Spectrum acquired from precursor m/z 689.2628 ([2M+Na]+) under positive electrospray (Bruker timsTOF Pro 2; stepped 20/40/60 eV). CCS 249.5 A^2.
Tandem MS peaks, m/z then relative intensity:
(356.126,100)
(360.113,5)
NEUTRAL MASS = 333.1365
FORMULA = C21H19NO3
FRAGMENTS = 356.126 C21H19NNaO3+
